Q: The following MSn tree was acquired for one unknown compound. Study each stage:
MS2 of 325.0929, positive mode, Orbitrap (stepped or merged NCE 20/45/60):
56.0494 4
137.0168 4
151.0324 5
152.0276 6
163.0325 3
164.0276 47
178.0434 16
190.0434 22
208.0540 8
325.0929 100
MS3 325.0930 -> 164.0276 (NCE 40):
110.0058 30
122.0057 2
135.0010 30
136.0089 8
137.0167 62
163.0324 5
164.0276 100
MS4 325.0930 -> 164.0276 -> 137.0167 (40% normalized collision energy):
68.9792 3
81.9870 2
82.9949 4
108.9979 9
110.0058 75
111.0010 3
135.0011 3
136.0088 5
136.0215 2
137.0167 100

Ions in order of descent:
C14H15F2N4OS+ -(C7H9F2NO)-> C7H6N3S+ -(CHN)-> C6H5N2S+
Which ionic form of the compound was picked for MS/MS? [M+H]+
Top-ranked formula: C14H14F2N4OS
Predicted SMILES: O=C(NC1CN(c2ncnc3ccsc23)C1)C1CC(F)(F)C1
